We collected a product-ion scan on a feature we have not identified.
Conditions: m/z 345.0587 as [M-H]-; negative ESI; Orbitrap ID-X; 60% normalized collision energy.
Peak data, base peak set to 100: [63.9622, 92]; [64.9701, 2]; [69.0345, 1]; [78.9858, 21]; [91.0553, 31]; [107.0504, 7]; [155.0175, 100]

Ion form [M-H]-; neutral M computed as 345.0587 + 1.0073 = 346.0660.
Accurate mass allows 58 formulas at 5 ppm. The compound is C13H18N2O5S2 (+0.8 ppm, 6 rings plus double bonds).
Explaining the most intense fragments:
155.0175 C7H7O2S-, loss of C6H10N2O3S
91.0553 C7H7-, loss of C6H10N2O5S2
78.9858 CH3O2S-, loss of C12H14N2O3S
63.9622 O2S-, loss of C13H17N2O3S
Structural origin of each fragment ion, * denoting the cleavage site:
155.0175 *S(=O)(=O)c1ccc(C)cc1
91.0553 *c1ccc(C)cc1
Best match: Cc1ccc(S(=O)(=O)NNC(=O)CC2CCS(=O)(=O)C2)cc1 [C13H18N2O5S2]
